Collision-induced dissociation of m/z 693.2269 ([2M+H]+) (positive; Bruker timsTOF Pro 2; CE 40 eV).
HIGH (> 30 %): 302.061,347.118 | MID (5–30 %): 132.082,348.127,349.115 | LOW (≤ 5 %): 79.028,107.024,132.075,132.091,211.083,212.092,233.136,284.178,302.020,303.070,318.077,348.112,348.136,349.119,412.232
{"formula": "C16H18N4O3S", "smiles": "c12cc(S(=O)(=O)N(C)C)ccc1CCCN2C(=O)c1cnccn1"}
